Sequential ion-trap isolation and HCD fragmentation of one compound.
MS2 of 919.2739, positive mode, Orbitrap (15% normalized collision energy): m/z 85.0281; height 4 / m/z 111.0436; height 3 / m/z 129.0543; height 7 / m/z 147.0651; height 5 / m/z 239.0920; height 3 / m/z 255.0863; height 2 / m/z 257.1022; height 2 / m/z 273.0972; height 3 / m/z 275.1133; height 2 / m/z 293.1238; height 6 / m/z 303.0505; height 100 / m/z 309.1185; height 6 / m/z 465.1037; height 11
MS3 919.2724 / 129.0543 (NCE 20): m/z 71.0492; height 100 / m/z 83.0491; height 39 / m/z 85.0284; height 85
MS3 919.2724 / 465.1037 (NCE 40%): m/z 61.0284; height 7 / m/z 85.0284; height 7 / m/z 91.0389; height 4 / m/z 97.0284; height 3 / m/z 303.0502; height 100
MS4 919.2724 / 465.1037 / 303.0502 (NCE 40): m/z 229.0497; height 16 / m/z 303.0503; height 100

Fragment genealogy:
C39H51O25+, minus C33H42O22 gives C6H9O3+
adduct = [M+H]+
formula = C39H50O25
class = Phenylpropanoids and polyketides > Flavonoids > Flavonoid glycosides
np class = Shikimates and Phenylpropanoids > Flavonoids
smiles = CC1OC(OCC2OC(Oc3c(-c4ccc(O)c(O)c4)oc4cc(O)cc(O)c4c3=O)C(OC3OC(C)C(O)C(OC4OC(CO)C(O)C(O)C4O)C3O)C(O)C2O)C(O)C(O)C1O
reported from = Monteverdia aquifolia
